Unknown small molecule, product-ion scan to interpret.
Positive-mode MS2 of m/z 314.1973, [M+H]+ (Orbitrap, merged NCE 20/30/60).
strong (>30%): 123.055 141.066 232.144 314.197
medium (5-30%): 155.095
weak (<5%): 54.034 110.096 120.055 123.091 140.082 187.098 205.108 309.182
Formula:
C17H23N5O
What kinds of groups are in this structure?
amide, piperidine, pyrrolidine, pyrazole
What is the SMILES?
Cc1cnn(C2CC3CCC(C2)N3C(=O)c2cc(C)n(C)n2)c1
